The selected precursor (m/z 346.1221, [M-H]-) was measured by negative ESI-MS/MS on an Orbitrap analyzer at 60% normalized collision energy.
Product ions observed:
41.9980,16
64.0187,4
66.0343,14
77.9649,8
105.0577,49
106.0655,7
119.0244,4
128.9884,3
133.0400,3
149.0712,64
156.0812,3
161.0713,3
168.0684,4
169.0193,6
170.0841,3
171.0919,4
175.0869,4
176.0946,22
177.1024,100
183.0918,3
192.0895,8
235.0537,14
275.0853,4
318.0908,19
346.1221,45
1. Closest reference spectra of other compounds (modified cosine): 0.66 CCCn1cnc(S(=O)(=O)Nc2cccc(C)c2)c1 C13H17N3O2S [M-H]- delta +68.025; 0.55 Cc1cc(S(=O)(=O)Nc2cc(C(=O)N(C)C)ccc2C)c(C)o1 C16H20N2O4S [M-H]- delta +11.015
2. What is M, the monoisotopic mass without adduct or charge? 347.1304
3. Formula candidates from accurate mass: C10H24ClFN5O3P (+1.3 ppm), C17H21N3O3S (-2.8 ppm), C15H20F3N3OS (+4.2 ppm), C17H18F5NO (-4.3 ppm), C13H17N9OS (+4.9 ppm); 37 CHNOPSFCl formulas within 5 ppm
4. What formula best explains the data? C17H21N3O3S
5. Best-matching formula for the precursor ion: C17H20N3O3S-
6. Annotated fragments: 177.1024 C10H13N2O-, 149.0712 C8H9N2O-, 105.0577 C7H7N-
7. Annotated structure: CCN1CCCn2cc(S(=O)(=O)Nc3cccc(C)c3)cc2C1=O
8. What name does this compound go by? 2-ETHYL-N-(3-METHYLPHENYL)-1-OXO-1H,2H,3H,4H,5H-PYRROLO[1,2-A][1,4]DIAZEPINE-8-SULFONAMIDE
